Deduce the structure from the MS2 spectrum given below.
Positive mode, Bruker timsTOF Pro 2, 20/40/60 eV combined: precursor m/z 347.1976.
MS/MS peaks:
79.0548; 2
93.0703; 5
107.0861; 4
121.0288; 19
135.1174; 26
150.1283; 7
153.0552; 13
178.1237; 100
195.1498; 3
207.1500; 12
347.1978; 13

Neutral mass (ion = [M+H]+): 347.1976 - 1.0073 = 346.1903 Da.
Candidates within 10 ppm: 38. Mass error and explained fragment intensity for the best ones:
C19H26N2O4 +3.1 ppm, 100%
C13H27N6O3P +6.1 ppm, 100%
C12H23FN8O3 +7.5 ppm, 100%
Result: C19H26N2O4 (+3.1 ppm, RDBE 8). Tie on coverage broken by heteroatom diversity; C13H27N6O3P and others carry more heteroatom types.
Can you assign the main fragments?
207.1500 C12H19N2O+, loss of C7H8O3
178.1237 C11H16NO+, loss of C8H11NO3
153.0552 C8H9O3+, loss of C11H18N2O
135.1174 C10H15+, loss of C9H12N2O4
121.0288 C7H5O2+, loss of C12H22N2O2
Putative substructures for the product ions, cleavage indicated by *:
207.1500 *CNC(=O)N1CC2CC3CC(C2)CC1C3
178.1237 *C(=O)N1CC2CC3CC(C2)CC1C3
153.0552 *Cc1cc(C(=O)OC)c(C)o1
135.1174 *CC1CC2CC(*)CC(C1)C2
The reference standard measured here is methyl 5-[({4-azatricyclo[4.3.1.1,3,8]undecane-4-carbonyl}amino)methyl]-2-methylfuran-3-carboxylate, C19H26N2O4, COC(=O)c1cc(CNC(=O)N2CC3CC4CC(C3)CC2C4)oc1C.
Heads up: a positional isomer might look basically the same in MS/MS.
